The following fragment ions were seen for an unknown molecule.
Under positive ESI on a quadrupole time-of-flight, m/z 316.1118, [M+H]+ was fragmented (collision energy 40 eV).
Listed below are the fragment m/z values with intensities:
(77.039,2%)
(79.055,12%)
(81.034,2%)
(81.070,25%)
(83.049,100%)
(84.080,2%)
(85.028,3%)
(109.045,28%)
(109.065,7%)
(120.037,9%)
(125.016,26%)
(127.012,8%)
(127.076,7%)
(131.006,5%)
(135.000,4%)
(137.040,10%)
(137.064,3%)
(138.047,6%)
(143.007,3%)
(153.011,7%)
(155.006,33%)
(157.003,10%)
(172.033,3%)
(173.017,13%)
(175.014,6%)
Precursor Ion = C15H20ClFNO3+
Fragments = 173.017 C8H7ClFO+; 155.006 C8H5ClF+; 137.040 C8H6FO+; 125.016 C7H6Cl+; 109.045 C7H6F+; 83.049 C5H7O+; 81.070 C6H9+; 79.055 C6H7+
Formula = C15H19ClFNO3
Rdbe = 6
Groups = amide, alcohol, benzene ring, aryl fluoride, aryl chloride
Smiles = c1(Cl)ccc(C(CO)NC(=O)CCC2CCOC2)cc1F
Name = N-[1-(4-chloro-3-fluorophenyl)-2-hydroxyethyl]-3-(oxolan-3-yl)propanamide
